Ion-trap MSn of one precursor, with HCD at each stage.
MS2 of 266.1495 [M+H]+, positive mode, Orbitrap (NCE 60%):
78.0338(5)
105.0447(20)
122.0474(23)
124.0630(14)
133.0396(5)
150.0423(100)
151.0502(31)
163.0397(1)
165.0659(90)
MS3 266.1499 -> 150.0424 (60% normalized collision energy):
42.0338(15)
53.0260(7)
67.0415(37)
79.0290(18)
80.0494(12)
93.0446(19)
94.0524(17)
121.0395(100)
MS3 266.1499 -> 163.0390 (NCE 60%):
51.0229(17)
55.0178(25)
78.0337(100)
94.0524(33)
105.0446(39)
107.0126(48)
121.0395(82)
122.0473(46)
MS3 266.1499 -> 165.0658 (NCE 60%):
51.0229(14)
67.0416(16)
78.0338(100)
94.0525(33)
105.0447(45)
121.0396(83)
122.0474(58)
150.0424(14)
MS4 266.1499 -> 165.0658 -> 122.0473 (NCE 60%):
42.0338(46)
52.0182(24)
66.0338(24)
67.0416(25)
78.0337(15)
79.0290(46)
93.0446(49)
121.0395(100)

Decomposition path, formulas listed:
C13H20N3O3+ -(C6H14NO)-> C7H6N2O2+
C13H20N3O3+ -(C5H11NO)-> C8H9N2O2+ -(C2H3O)-> C6H6N2O+
Formula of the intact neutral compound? C13H19N3O3. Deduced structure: COc1ccc(NC(=O)NCC2CCCO2)c(C)n1. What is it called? 1-(6-methoxy-2-methylpyridin-3-yl)-3-[(oxolan-2-yl)methyl]urea.
